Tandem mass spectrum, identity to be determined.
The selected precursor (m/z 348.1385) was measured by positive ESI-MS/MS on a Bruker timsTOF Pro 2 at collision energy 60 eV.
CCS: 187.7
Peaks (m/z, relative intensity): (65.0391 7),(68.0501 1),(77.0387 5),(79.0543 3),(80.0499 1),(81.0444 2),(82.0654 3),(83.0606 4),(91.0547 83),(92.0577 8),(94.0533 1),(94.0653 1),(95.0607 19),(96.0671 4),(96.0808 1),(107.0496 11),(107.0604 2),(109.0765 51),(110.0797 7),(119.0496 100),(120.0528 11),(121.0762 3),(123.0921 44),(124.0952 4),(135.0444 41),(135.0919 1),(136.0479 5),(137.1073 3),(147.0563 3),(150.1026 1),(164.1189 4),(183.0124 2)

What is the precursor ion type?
[M+H]+
Neutral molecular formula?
C17H21N3O3S
Suggested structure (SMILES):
S(=O)(=O)(c1ccc2c(c1)CCO2)N1CCC(c2ccnn2C)CC1
